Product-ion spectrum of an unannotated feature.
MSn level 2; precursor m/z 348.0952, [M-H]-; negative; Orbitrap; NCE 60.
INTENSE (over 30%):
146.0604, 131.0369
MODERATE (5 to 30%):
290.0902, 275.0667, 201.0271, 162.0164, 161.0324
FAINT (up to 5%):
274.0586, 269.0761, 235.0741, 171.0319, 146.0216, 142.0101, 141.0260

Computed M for [M-H]-: 348.0952 + 1.0073 = 349.1025
Taking C17H14F3N3O2 from the 43 candidates at 5 ppm (-3.8 ppm error, RDBE 11).
Candidate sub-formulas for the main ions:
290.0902 C15H11F3N3-, loss of C2H2O2
161.0324 C6H4F3N2-, loss of C11H9NO2
146.0604 C9H8NO-, loss of C8H5F3N2O
146.0216 C6H3F3N-, loss of C11H10N2O2
131.0369 C8H5NO-, loss of C9H8F3N2O
Best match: EiM08-38345 (C17H14F3N3O2), SMILES Cn1ccc2c(OCC(=O)Nc3ccc(C(F)(F)F)nc3)cccc21
